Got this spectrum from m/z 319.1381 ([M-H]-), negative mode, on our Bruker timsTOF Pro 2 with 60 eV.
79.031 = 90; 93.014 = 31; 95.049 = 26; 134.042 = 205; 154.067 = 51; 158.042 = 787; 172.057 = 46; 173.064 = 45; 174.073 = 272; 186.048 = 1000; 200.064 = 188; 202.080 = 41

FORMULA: C16H18F2N4O
SMILES: Cc1cnn(Cc2cc(F)ccc2F)c1NC(=O)NCC1CC1
